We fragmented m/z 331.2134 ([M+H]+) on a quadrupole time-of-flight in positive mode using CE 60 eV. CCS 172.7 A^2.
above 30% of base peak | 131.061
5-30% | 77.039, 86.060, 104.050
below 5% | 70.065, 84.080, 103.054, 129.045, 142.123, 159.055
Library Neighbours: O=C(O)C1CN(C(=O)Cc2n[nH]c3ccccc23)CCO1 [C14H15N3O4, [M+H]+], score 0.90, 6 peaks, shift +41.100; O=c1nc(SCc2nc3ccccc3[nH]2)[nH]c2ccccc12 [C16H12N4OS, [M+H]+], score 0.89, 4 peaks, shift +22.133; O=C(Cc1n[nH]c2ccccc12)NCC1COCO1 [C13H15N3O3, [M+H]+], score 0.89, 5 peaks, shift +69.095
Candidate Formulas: C18H26N4O2 (+1.7 ppm), C17H31ClN2O2 (-3.9 ppm), C13H24F2N8 (-9.3 ppm), C14H22N10 (+9.8 ppm); 20 CHNOPSFCl formulas within 10 ppm
Formula: C18H26N4O2
Fragments: 131.061 C8H7N2+, 86.060 C4H8NO+, 77.039 C6H5+
Smiles: CN(CCN1CCOC(C)(C)C1)C(=O)Cn1cc2ccccc2n1
